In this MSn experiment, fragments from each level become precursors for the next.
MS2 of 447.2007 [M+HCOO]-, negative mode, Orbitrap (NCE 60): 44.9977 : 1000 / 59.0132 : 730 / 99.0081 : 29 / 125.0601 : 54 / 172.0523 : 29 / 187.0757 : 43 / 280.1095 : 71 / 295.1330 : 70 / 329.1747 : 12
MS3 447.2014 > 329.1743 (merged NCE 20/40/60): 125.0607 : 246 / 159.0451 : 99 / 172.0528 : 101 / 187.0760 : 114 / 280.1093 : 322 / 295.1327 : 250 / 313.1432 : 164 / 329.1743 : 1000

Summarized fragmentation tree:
C24H31O8- -(C4H6O4)-> C20H25O4-
1. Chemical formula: C23H30O6
2. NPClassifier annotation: Terpenoids / Steroids
3. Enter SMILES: CC(=O)OCC(=O)C1(O)CCC2C3CCC4=CC(=O)C=CC4(C)C3C(O)CC21C
4. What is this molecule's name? prednisolone acetate
